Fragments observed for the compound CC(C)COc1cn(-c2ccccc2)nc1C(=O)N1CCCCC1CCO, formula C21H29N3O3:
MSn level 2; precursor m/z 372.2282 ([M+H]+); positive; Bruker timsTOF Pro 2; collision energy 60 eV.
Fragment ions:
(77.0390,17), (84.0811,2), (104.0497,31), (106.0654,4), (112.1127,2), (132.0452,10), (173.0723,3), (187.0508,100)
CCS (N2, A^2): 195.8
